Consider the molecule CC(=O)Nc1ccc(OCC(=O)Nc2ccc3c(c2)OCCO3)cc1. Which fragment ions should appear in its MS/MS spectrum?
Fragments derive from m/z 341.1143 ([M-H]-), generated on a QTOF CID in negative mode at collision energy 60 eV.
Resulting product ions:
107.038 100 C6H5NO-
134.025 7 C7H4NO2-
150.055 37 C8H8NO2-
225.074 2
Ion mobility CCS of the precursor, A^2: 190.2
